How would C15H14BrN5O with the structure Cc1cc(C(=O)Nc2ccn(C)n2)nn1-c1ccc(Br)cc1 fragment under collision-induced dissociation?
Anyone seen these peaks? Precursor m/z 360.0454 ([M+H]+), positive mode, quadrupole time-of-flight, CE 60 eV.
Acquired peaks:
184.063; 0.65 | 158.084; 0.72 | 157.076; 1.00 | 143.037; 0.33 | 130.065; 0.44 | 124.051; 0.59 | 117.058; 0.58 | 115.042; 0.69
